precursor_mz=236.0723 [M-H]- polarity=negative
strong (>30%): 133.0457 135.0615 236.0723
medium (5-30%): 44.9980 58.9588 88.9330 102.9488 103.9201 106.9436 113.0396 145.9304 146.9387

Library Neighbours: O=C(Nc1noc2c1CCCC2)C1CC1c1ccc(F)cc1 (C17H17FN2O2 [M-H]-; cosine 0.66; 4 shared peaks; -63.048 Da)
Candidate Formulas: C7H13ClFN5O (+1.3 ppm), C9H17Cl2N3 (-1.6 ppm), C12H12FNO3 (-2.3 ppm), C15H11NO2 (+2.5 ppm), C7H12F5NO2 (+3.2 ppm); 8 CHNOPSFCl formulas within 5 ppm
Formula: C12H12FNO3
Fragments: 135.0615 C9H8F-, 133.0457 C9H6F-, 113.0396 C9H5-, 44.9980 CHO2-
Groups: carboxylic acid, lactam, benzene ring, aryl fluoride
Smiles: CN1C(=O)CC(C(=O)O)C1c1ccc(F)cc1
Instrument: Orbitrap ID-X, MSn scans merged into one pseudo-MS2
Collision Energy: merged NCE 20/30/40/60
